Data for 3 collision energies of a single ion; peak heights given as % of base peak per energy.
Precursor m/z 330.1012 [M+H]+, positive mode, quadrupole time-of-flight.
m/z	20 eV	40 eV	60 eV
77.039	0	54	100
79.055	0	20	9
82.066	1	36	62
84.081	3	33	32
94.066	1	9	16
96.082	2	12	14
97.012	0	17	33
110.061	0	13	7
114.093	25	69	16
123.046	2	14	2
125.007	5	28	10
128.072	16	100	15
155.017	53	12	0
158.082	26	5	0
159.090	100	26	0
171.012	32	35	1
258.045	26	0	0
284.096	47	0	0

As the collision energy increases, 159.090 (C7H13NO3+) gives way to 77.039 (C6H5+) as the dominant ion.
Assign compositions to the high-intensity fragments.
284.096 C13H18NO4S+; 258.045 C10H12NO5S+; 171.012 C7H7O3S+; 159.090 C7H13NO3+; 158.082 C7H12NO3+; 155.017 C7H7O2S+; 128.072 C6H10NO2+; 125.007 C6H5OS+
Formula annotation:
C14H19NO6S
Proposed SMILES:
COc1ccccc1S(=O)(=O)N1CC(C)(C)OCC1C(=O)O
Compound:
4-(2-methoxybenzenesulfonyl)-6,6-dimethylmorpholine-3-carboxylic acid
